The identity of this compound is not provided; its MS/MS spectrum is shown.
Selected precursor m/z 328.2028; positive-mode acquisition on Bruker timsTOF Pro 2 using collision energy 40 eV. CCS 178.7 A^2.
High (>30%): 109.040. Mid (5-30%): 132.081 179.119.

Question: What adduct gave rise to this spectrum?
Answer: [M+H]+
Question: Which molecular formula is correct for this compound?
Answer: C19H25N3O2
Question: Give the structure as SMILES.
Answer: CCC(CC)n1ncc(C(=O)N2CC(CO)c3ccccc32)c1C
